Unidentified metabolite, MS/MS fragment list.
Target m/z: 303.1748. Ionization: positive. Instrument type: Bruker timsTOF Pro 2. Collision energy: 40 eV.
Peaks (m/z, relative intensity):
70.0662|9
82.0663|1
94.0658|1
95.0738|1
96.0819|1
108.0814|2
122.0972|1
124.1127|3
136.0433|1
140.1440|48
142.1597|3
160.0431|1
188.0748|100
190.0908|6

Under [M+H]+, neutral M equals 303.1748 - 1.0073 = 302.1675 Da.
Mass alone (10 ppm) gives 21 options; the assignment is C14H26N2O3S, error +3.7 ppm, RDBE 3.
Annotated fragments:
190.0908 C8H16NO2S+, loss of C6H11NO
188.0748 C8H14NO2S+, loss of C6H13NO
142.1597 C9H20N+, loss of C5H7NO3S
140.1440 C9H18N+, loss of C5H9NO3S
124.1127 C8H14N+, loss of C6H13NO3S
70.0662 C4H8N+, loss of C10H19NO3S
Each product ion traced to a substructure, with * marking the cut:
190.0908 *CCCC(*)N1CCS(=O)(=O)CC1
188.0748 *CCCC(*)N1CCS(=O)(=O)CC1
124.1127 *CCCN(*)CC(C)(C)C
Solution: 4-[1-(2,2-dimethylpropyl)-2-oxopiperidin-3-yl]-1lambda6-thiomorpholine-1,1-dione (C14H26N2O3S), SMILES CC(C)(C)CN1CCCC(N2CCS(=O)(=O)CC2)C1=O.
FYI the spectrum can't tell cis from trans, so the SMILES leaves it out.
